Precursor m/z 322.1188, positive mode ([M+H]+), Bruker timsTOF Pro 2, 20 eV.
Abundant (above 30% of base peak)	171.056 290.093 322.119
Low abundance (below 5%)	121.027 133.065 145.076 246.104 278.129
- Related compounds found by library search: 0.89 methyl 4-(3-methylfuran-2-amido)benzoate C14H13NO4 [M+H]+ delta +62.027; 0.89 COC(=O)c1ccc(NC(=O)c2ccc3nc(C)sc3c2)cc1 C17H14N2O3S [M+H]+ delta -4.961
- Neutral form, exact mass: 321.1113
- Formula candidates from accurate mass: C18H15N3O3 (+0.6 ppm), C12H21Cl2N5O (-2.5 ppm), C13H15F4N3O2 (+4.6 ppm), C9H22F2N3O3PS (+8.6 ppm), C14H11N9O (+8.9 ppm); 52 CHNOPSFCl formulas within 10 ppm
- What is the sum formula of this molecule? C18H15N3O3
- Ion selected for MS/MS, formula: C18H16N3O3+
- Can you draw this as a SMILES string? COC(=O)c1ccc(NC(=O)c2ccc(-n3cccn3)cc2)cc1
